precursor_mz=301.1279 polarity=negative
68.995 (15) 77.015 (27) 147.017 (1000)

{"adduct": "[M-H]-", "formula": "C13H17F3N4O", "smiles": "N(C(=O)c1cnc(C(F)(F)F)nc1)C1CCCN(CC)C1", "instrument": "Bruker timsTOF Pro 2", "collision_energy": "40 eV", "ccs": "181.6"}
